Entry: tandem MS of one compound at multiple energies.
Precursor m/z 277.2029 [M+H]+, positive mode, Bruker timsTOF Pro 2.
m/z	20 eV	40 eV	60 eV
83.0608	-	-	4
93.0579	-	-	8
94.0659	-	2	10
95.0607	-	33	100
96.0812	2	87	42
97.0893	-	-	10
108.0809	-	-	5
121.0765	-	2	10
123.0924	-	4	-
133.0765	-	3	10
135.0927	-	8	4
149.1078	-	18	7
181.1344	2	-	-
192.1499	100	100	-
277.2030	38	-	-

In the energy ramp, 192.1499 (C11H18N3+) starts as the base peak and 95.0607 (C5H7N2+) ends as it.
{"formula": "C15H24N4O", "smiles": "CC(C(=O)NC1CC1)N1CCC(c2ccnn2C)CC1", "name": "N-cyclopropyl-2-[4-(1-methyl-1H-pyrazol-5-yl)piperidin-1-yl]propanamide"}
